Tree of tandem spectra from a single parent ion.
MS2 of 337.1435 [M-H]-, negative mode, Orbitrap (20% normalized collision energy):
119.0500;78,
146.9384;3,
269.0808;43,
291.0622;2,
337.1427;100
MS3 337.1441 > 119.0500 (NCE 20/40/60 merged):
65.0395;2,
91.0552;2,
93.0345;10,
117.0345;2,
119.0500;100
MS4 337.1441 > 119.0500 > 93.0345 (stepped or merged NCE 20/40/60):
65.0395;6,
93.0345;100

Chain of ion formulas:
C21H21O4- -(C13H14O3)-> C8H7O- -(C2H2)-> C6H5O-
formula: C21H22O4
class: Flavonoids / Flavans
smiles: COc1cc2c(cc1CC=C(C)C)C(=O)CC(c1ccc(O)cc1)O2
name: Bavachinin
